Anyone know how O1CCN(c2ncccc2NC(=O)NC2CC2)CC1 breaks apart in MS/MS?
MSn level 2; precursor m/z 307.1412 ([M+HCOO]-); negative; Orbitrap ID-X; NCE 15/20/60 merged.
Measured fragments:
44.998 63
109.040 8
118.041 31 C6H4N3-
122.072 5 C6H8N3-
131.048 3 C7H5N3-
132.056 24 C7H6N3-
146.072 8 C8H8N3-
178.098 51 C9H12N3O-
261.135 100 C13H17N4O2-
